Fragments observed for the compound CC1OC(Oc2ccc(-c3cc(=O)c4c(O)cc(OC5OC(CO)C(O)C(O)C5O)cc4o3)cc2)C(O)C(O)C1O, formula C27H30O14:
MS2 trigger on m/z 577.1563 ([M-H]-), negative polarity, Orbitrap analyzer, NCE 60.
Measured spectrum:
117.0341[23] (C8H5O-); 268.0363[423] (C15H8O5-); 269.0442[999] (C15H9O5-)
